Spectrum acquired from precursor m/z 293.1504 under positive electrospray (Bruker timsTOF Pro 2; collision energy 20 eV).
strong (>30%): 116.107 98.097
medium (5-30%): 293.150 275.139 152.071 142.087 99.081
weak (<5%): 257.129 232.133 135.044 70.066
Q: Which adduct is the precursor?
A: [M+H]+
Q: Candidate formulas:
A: C12H21FN2O5 (-1.1 ppm), C16H16N6 (-1.8 ppm), C15H20N2O4 (+2.8 ppm); 24 CHNOPSFCl formulas within 10 ppm
Q: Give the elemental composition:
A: C15H20N2O4
Q: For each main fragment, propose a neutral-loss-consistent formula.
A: 275.139 C15H19N2O3+; 152.071 C8H10NO2+; 142.087 C7H12NO2+; 135.044 C8H7O2+; 116.107 C6H14NO+; 99.081 C6H11O+; 98.097 C6H12N+
Q: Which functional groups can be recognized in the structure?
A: carboxylic acid; alcohol; urea; benzene ring; piperidine
Q: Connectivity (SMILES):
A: C(=O)(O)c1cccc(CNC(=O)N2CCCC(O)C2C)c1
